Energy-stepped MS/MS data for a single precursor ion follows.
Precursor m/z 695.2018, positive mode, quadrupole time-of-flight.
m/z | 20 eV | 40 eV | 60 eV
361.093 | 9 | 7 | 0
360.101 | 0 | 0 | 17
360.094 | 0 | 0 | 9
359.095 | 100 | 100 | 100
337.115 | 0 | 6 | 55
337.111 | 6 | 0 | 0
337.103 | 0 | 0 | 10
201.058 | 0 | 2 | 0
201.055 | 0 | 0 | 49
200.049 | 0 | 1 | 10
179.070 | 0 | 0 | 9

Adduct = [2M+Na]+
Fragments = 359.095 C15H17FN4NaO2S+
Formula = C15H17FN4O2S
Smiles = CCCn1c(O)nnc1SC1CCN(c2ccccc2F)C1=O
